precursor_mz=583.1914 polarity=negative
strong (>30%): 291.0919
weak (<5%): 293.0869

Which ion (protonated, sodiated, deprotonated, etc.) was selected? [2M-H]-
Formula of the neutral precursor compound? C13H16N4O2S
Which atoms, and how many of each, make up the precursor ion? C26H31N8O4S2-
MS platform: Bruker timsTOF Pro 2
Energy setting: 20 eV
CCS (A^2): 220.6
